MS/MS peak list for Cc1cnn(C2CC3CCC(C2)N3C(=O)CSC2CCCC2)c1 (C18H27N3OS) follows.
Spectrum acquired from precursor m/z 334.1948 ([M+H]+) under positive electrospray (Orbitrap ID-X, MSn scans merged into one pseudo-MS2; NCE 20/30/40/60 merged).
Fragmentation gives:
tall (> 30 %) at m/z 334.1945,192.1494,110.0962,67.0541.
medium (5–30 %) at m/z 266.1323,252.1418,184.0790,93.0697,69.0572,68.0493,65.0385,41.0386.
